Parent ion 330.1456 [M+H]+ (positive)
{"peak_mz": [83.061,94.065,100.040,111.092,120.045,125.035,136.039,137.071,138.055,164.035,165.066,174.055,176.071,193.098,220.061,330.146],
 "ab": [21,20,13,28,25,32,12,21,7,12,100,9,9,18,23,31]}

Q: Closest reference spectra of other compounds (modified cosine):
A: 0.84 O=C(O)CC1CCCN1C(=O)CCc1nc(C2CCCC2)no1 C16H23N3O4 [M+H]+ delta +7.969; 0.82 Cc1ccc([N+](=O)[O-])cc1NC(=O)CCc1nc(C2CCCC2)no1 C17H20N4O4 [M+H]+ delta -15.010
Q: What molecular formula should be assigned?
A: C17H19N3O4
Q: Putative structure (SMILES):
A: O=C(CCc1nc(C2CCCC2)no1)Nc1ccc(C(=O)O)cc1
Q: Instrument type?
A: Bruker timsTOF Pro 2
Q: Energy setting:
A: 20/40/60 eV combined
Q: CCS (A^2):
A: 185.8
